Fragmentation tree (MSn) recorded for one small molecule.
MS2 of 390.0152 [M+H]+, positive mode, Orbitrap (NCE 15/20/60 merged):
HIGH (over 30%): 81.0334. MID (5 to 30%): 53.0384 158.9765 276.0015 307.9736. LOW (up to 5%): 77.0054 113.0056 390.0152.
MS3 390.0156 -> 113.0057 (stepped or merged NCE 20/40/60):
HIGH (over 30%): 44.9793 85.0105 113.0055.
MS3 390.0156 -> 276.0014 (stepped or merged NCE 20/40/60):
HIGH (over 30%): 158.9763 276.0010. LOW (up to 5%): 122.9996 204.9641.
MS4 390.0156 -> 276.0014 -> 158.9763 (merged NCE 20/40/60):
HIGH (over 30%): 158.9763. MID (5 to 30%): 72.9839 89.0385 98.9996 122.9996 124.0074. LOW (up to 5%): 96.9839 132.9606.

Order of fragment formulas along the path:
C16H18Cl2NO2S2+ -(C11H13Cl2NOS)-> C5H5OS+
C16H18Cl2NO2S2+ -(C5H6OS)-> C11H12Cl2NOS+ -(C4H7NOS)-> C7H5Cl2+
Formula	C16H17Cl2NO2S2
Smiles	O=C(CSCc1c(Cl)cccc1Cl)NCCSCc1ccco1
